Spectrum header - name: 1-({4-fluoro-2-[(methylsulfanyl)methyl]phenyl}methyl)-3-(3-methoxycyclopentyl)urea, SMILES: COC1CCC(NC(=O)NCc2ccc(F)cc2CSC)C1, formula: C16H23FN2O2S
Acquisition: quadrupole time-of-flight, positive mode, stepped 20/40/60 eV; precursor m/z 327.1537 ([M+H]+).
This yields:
strong (>30%): 123.061 [C8H8F+] 169.049 [C9H10FS+]
medium (5-30%): 116.108 [C6H14NO+] 186.075 [C9H13FNS+] 103.055 [C8H7+] 327.154 [C16H24FN2O2S+]
weak (<5%): 77.040 84.082 [C5H10N+] 67.055 [C5H7+]
